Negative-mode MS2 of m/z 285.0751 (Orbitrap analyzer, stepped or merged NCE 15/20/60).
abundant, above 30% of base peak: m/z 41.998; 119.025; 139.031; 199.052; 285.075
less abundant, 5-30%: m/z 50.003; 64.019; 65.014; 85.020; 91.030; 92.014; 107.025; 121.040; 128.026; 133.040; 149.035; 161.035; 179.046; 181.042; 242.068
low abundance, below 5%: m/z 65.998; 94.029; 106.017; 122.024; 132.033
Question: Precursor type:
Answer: [M-H]-
Question: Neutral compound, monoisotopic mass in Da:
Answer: 286.0826
Question: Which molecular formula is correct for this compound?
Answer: C9H11FN6O4
Question: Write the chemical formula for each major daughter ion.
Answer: 199.052 C8H8FN2O3-, 139.031 C6H4FN2O-, 41.998 CNO-
Question: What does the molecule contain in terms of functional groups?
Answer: alcohol; pyrimidine; aryl fluoride
Question: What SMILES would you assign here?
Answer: [N-]=[N+]=NC1C(CO)OC(n2cc(F)c(N)nc2=O)C1O
Question: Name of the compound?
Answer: 3'-Azido-3'-deoxy-5-fluorocytidine
